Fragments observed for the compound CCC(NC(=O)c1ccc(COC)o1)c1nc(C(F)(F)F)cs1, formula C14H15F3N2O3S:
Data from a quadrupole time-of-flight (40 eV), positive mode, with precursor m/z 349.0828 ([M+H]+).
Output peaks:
79.0181 (7, C5H3O+), 81.0336 (23, C5H5O+), 83.0492 (6, C5H7O+), 96.0444 (10, C5H6NO+), 111.0444 (67, C6H7O2+), 124.0398 (47, C6H6NO2+), 139.0396 (100, C7H7O3+), 165.9936 (17), 174.0192 (99), 192.0095 (5), 194.0251 (80), 196.0206 (5)
CCS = 175.1
